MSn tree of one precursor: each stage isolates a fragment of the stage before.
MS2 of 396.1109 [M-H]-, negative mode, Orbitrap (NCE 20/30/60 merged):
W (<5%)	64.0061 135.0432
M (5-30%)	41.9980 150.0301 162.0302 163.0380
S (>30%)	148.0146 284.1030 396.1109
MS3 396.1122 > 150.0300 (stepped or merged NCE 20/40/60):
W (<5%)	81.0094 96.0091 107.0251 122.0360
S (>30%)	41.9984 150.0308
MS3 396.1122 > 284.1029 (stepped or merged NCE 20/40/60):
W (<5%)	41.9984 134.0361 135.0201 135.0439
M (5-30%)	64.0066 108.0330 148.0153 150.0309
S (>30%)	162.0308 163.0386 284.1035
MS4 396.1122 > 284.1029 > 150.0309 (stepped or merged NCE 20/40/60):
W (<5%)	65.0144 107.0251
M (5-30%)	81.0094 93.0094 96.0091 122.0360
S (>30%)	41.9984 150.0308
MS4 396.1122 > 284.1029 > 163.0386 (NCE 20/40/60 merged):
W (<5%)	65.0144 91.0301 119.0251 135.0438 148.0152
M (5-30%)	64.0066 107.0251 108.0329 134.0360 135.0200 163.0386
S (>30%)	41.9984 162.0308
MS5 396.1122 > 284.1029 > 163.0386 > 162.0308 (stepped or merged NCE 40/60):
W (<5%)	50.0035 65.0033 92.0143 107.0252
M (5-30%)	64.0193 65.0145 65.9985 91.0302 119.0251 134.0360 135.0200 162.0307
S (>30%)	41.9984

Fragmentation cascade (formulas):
C21H19ClN3O3- -(C15H15ClO)-> C6H4N3O2-
C21H19ClN3O3- -(C6H5Cl)-> C15H14N3O3- -(C9H10O)-> C6H4N3O2-
C21H19ClN3O3- -(C6H5Cl)-> C15H14N3O3- -(C8H9O)-> C7H5N3O2- -(H)-> C7H4N3O2-
1. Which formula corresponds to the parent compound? C21H20ClN3O3
2. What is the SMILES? COc1ccc(CCN2CC3=C(C2=O)C(c2ccccc2Cl)NC(=O)N3)cc1
